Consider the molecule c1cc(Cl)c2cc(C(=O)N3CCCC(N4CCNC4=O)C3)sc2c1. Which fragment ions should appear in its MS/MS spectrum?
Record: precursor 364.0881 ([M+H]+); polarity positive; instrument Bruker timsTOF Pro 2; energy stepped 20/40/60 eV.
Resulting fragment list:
Strong, 30-100% at m/z 194.9672 [C9H4ClOS+], 364.0882 [C17H19ClN3O2S+], 166.9722 [C8H4ClS+].
Medium, 5-30% at m/z 196.1085 [C9H14N3O2+], 122.9998, 278.0402 [C14H13ClNOS+], 152.1187 [C8H14N3+].
Weak, 0-5% at m/z 99.0553 [C4H7N2O+], 153.1023 [C8H13N2O+].
CCS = 182.5
